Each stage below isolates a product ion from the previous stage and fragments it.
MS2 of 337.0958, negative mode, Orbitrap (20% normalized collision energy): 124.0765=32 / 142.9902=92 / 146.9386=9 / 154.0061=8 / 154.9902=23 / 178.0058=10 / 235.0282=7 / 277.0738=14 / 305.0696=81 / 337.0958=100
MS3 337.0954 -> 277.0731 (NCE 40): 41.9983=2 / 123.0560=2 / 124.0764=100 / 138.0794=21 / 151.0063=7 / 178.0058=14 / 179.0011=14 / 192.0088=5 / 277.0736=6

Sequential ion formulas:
C16H18ClN2O4- -(C2H4O2)-> C14H14ClN2O2-
Question: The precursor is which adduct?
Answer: [M-H]-
Question: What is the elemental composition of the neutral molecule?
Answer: C16H19ClN2O4
Question: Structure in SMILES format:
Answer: COC(=O)C1=NN(C(=O)c2cccc(Cl)c2)C(O)(C(C)(C)C)C1
